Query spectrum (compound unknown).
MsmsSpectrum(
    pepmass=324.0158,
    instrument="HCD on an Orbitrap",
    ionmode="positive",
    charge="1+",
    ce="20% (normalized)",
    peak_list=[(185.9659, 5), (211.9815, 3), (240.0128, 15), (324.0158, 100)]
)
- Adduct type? [M+H]+
- Give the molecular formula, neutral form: C13H14BrN3S
- Any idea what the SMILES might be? s1ccc(C2CCN(c3ncc(Br)cn3)CC2)c1
